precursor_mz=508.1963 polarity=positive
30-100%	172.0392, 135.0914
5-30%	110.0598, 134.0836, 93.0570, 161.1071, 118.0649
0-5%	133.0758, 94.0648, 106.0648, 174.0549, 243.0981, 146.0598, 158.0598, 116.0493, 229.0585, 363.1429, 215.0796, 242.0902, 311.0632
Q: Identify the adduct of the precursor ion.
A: [M+H]+
Q: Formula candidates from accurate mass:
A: C27H24F3N5O2 (+1.6 ppm), C29H33NO3S2 (-2.3 ppm), C26H35Cl2N3OS (+2.4 ppm), C24H28ClF6N3 (+2.8 ppm), C23H39Cl2N3OS2 (-4.2 ppm); 151 CHNOPSFCl formulas within 5 ppm
Q: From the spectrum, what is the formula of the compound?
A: C27H24F3N5O2
Q: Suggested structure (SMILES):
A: O=C(Nc1cc(C(F)(F)F)ccc1N1CCN(Cc2ccccn2)CC1)c1ccc(-c2ccncc2)o1
Q: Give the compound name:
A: SPHINX31
Q: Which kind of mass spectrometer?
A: Orbitrap ID-X
Q: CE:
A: NCE 45
